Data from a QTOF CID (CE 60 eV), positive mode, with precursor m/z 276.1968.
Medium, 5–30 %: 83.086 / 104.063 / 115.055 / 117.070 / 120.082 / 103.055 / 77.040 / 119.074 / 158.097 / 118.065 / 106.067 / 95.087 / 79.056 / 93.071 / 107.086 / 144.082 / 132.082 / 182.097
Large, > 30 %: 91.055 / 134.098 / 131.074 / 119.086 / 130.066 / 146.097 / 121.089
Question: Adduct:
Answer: [M+H]+
Question: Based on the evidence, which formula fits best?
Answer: C17H25NO2
Question: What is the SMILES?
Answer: Cc1cc(C)c(NC(=O)C2OCCC2C(C)C)c(C)c1
Question: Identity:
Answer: (2R,3R)-3-(propan-2-yl)-N-(2,4,6-trimethylphenyl)oxolane-2-carboxamide
